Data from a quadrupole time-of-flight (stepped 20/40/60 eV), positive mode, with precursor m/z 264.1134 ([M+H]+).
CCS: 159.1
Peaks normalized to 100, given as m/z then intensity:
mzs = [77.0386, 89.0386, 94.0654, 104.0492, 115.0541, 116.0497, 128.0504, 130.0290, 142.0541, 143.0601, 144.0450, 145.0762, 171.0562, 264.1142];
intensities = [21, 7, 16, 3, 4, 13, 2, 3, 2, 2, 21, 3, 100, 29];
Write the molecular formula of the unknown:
C16H13N3O
Give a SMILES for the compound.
O=C(Nc1ccccc1)c1c[nH]nc1-c1ccccc1
